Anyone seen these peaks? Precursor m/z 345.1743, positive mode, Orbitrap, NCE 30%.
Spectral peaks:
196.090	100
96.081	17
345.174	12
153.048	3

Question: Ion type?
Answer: [M+H]+
Question: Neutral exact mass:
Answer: 344.1671
Question: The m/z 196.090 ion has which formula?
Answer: C9H14N3S+
Question: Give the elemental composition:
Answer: C18H24N4OS
Question: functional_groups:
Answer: amide, tertiary amine, benzene ring, piperidine
Question: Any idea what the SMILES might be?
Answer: N1(CC(=O)Nc2ccc(C)c(C)c2)CCC(c2nnc(C)s2)CC1
